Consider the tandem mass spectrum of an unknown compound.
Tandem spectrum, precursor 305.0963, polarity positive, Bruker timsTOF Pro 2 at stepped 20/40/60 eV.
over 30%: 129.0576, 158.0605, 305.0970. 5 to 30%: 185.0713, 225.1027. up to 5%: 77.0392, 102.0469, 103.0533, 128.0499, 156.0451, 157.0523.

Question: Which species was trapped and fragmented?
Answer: [M+H]+
Question: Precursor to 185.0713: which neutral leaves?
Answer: C4H8O2S
Question: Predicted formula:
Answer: C15H16N2O3S
Question: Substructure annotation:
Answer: amide; benzene ring; pyridine; pyrrolidine
Question: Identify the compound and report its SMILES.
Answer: CS(=O)(=O)C1CCN(C(=O)c2cccc3ncccc23)C1
